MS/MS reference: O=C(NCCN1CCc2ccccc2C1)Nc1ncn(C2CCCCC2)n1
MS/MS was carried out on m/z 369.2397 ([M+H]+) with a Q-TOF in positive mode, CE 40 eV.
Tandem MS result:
85.051 : 47
111.031 : 999
154.073 : 609
160.113 : 579
177.139 : 182
193.109 : 245
203.118 : 63
236.151 : 587
Ion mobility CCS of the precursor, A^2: 201.1
